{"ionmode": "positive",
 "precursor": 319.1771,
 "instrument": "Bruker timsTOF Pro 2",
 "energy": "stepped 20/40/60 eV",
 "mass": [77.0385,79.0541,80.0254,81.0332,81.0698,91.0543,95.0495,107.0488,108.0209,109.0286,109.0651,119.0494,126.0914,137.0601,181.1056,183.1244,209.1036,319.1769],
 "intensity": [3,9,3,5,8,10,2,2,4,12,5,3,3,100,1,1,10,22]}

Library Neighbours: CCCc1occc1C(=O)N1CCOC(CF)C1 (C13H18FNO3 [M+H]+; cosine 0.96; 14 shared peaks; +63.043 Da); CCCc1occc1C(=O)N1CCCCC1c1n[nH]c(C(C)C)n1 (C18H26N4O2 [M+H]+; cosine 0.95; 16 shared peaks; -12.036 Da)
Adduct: [M+H]+
Formula: C16H22N4O3
Fragments: 209.1036 C9H13N4O2+, 137.0601 C8H9O2+, 109.0651 C7H9O+, 109.0286 C6H5O2+, 91.0543 C7H7+, 81.0698 C6H9+, 81.0332 C5H5O+, 79.0541 C6H7+
Smiles: C(=O)(c1ccoc1CCC)N1CC(OC)C(c2cn(C)nn2)C1
